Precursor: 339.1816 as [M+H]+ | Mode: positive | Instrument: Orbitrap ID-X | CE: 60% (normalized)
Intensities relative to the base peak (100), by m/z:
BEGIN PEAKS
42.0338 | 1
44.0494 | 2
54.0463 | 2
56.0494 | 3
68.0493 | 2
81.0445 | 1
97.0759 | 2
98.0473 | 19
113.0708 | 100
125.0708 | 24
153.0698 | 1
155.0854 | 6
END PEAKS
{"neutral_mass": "338.1743", "precursor_ion": "C19H23N4O2+", "fragments": "155.0854 C12H11+, 125.0708 C6H9N2O+, 113.0708 C5H9N2O+, 98.0473 C4H6N2O+, 56.0494 C3H6N+", "formula": "C19H22N4O2", "rdbe": "11", "groups": "methoxy; urea; benzene ring; pyrazole", "smiles": "COc1nn(C)cc1CNC(=O)NC(C)c1cccc2ccccc12"}
